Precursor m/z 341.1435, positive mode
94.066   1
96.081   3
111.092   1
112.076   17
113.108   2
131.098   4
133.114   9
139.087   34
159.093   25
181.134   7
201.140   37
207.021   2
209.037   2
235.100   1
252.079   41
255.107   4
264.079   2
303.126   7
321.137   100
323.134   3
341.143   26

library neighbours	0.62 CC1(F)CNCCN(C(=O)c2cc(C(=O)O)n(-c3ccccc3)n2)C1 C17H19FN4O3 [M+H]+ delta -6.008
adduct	[M+H]+
formula	C17H22ClFN2O2
smiles	CC1(F)CNCCN(C(=O)C2CCOC2c2ccc(Cl)cc2)C1
instrument	Bruker timsTOF Pro 2
collision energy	20 eV
